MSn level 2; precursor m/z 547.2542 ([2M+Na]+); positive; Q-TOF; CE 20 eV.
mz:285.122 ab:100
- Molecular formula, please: C14H18N2O3
- Identify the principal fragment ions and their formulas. 285.122 C14H18N2NaO3+
